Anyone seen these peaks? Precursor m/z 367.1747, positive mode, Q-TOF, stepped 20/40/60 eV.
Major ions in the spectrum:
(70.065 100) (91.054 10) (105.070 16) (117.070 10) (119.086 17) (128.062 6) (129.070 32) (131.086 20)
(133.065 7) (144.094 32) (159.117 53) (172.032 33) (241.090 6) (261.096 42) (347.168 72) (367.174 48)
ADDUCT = [M+H]+
FORMULA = C18H21F3N4O
SMILES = FC(F)(F)c1nn(C)cc1NC(=O)N1CCCC1c1cccc(C)c1C
